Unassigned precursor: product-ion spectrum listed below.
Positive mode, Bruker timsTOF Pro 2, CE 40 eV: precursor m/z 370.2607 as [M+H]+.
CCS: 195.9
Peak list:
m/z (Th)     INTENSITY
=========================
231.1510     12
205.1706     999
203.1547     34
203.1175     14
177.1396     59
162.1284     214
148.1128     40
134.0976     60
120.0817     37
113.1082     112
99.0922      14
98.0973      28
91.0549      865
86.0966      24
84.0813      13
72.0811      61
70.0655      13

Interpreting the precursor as [M+H]+ gives M = 370.2607 - 1.0073, i.e. 369.2534 Da.
Mass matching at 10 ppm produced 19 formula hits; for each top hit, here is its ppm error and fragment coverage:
C21H31N5O +1.5 ppm, 100%
C18H32FN5O2 -1.6 ppm, 99%
C19H36N3O2P -3.0 ppm, 99%
C18H35N5OS -7.6 ppm, 99%
Tie-break: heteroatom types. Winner C21H31N5O (+1.5 ppm, RDBE 9); runner-up C18H32FN5O2 needs more element kinds.
Main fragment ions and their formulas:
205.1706 C13H21N2+, loss of C8H11N3O
162.1284 C11H16N+, loss of C10H16N4O
113.1082 C6H13N2+, loss of C15H19N3O
91.0549 C7H7+, loss of C14H25N5O; benzyl/tropylium
72.0811 C4H10N+, loss of C17H22N4O
Substructures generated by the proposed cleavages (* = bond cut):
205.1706 *N1CCCN(Cc2ccccc2)CC1C
113.1082 *N1CCCN(*)C(C)C1
91.0549 *Cc1ccccc1
The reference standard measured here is 4-benzyl-2-methyl-N-[1-(2-methylpropyl)-1H-pyrazol-4-yl]-1,4-diazepane-1-carboxamide, C21H31N5O, CC(C)Cn1cc(NC(=O)N2CCCN(Cc3ccccc3)CC2C)cn1.
